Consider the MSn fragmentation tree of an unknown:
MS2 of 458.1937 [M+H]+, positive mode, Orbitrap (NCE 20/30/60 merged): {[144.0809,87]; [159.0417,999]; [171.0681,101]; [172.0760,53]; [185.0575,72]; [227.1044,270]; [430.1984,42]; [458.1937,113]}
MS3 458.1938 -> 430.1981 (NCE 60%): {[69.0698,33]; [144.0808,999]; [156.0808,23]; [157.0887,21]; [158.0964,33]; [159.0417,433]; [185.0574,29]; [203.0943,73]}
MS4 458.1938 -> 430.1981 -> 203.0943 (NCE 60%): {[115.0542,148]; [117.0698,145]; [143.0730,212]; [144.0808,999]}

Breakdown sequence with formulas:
C26H27F3NO3+ -(CO)-> C25H27F3NO2+ -(C13H14F3)-> C12H13NO2+
1. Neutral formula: C26H26F3NO3
2. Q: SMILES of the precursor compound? O=C(O)CC1CCc2c1[nH]c1ccc(OCc3ccc(C4CCCC4)c(C(F)(F)F)c3)cc21
3. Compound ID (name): Etrasimod
